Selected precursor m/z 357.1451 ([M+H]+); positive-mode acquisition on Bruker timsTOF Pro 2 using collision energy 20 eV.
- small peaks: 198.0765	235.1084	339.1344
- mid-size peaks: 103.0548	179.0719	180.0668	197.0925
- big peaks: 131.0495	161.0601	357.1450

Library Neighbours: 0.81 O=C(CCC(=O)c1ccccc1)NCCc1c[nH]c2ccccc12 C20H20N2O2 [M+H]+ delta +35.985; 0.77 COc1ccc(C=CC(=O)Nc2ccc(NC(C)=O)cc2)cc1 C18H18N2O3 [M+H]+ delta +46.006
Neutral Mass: 356.1372
Candidate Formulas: C19H20N2O5 (+1.7 ppm), C13H29N2O3PS2 (+5.9 ppm), C19H20F4O2 (-6.0 ppm), C14H24Cl2F2N4 (+9.0 ppm), C15H21F5N2S (+9.2 ppm); 82 CHNOPSFCl formulas within 10 ppm
Formula: C19H20N2O5
Precursor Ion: C19H21N2O5+
Smiles: O=C(NC1(c2ccc3c(c2)OCO3)CC1)c1coc(C2CCOCC2)n1
Name: N-[1-(1,3-dioxaindan-5-yl)cyclopropyl]-2-(oxan-4-yl)-1,3-oxazole-4-carboxamide
